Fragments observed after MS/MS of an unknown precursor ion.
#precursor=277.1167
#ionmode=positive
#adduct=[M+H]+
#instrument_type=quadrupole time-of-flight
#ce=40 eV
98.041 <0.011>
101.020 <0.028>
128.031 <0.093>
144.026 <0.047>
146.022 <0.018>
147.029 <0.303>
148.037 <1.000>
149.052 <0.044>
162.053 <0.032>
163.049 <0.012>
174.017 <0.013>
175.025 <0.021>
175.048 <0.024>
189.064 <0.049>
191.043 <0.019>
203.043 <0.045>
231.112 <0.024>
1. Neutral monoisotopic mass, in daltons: 276.1086
2. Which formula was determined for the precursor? C12H16F3N2O2+
3. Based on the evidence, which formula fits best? C12H15F3N2O2
4. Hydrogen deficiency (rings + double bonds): 5
5. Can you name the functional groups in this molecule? amide, alcohol, pyridine, trifluoromethyl
6. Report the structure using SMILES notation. CC(C)C(O)CNC(=O)c1ccncc1C(F)(F)F
